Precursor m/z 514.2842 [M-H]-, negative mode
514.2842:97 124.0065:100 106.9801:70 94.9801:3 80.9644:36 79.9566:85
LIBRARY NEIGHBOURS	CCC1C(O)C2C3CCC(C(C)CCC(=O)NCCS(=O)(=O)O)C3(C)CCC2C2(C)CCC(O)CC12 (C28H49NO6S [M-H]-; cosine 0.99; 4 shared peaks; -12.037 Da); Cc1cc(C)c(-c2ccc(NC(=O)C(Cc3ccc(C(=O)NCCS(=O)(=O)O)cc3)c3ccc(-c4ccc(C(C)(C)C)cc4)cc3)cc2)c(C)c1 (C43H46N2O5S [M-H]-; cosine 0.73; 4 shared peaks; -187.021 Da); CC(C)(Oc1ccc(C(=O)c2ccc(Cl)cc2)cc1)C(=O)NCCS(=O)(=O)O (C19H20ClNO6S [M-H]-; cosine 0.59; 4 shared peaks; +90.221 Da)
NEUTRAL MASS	515.2917
FORMULA	C26H45NO7S
FRAGMENTS	124.0065 C2H6NO3S-; 106.9801 C2H3O3S-; 94.9801 CH3O3S-; 80.9644 HO3S-; 79.9566 O3S-
DIAGNOSTIC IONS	124.0065 = taurine; 79.9566 = SO3 radical anion
CLASS	Lipids and lipid-like molecules > Steroids and steroid derivatives
NP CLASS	Terpenoids; Steroids
NAME	Taurocholic acid
SMILES	CC(CCC(=O)NCCS(=O)(=O)O)C1CCC2C3C(O)CC4CC(O)CCC4(C)C3CC(O)C12C
REPORTED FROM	Homo sapiens
INSTRUMENT	Orbitrap ID-X
COLLISION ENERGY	merged NCE 20/60/75
